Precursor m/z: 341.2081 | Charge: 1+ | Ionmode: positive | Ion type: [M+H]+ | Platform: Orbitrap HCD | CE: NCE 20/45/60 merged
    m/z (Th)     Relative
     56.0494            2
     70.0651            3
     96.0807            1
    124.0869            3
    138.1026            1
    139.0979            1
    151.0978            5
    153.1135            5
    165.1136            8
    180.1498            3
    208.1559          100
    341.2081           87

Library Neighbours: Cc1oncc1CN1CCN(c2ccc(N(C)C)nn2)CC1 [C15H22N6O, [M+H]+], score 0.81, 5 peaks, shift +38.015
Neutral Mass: 340.2012
Candidate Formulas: C14H29FN2O6 (-0.4 ppm), C10H28N8O3S (+0.9 ppm), C18H24N6O (-1.0 ppm), C10H26ClFN10 (-1.8 ppm), C17H28N2O5 (+2.9 ppm); 17 CHNOPSFCl formulas within 5 ppm
Formula: C18H24N6O
Smiles: Cc1cccc(NC(=O)N2CCN(c3cnnc(N(C)C)c3)CC2)c1
